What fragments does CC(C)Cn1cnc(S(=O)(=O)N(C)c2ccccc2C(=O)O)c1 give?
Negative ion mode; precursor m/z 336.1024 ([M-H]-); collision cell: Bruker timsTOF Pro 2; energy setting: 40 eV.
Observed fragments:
123.092 100
129.984 60
187.054 49
236.049 44
172.088 36
82.017 23
157.064 22
228.150 8
143.061 7
106.066 6
142.053 6
199.124 6
141.045 6
170.072 5
145.077 3
171.081 3
143.999 2
156.056 2
Ion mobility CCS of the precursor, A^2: 244.2
